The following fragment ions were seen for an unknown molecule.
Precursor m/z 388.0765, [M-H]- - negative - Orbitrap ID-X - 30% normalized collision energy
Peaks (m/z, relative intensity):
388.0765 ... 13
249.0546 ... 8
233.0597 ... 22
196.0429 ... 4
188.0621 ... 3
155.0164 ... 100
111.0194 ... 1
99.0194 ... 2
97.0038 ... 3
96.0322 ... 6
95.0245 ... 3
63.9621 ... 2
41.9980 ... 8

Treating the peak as [M-H]- leaves a neutral of 388.0765 + 1.0073 = 389.0838 Da.
formula_candidates=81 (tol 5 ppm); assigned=C18H16FN3O4S; error=-2.0 ppm; rdbe=12
Fragments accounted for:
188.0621 C10H7FN3-, loss of C8H8O4S
96.0322 C4H4N2O-, loss of C14H11FNO3S
95.0245 C4H3N2O-, loss of C14H12FNO3S
41.9980 CNO-, loss of C17H15FN2O3S; cyanate
Pieces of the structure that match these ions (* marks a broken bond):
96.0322 *Cn1ccn(*)c1=O
95.0245 *Cn1ccn(*)c1=O
The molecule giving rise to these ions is Cc1ccc(S(=O)(=O)n2ccn(CC(=O)Nc3cccc(F)c3)c2=O)cc1 (C18H16FN3O4S).
